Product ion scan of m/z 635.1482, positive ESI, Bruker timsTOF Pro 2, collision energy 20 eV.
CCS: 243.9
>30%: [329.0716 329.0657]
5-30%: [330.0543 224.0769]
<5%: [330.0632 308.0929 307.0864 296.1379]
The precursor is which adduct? [2M+Na]+. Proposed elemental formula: C13H14N4O3S.
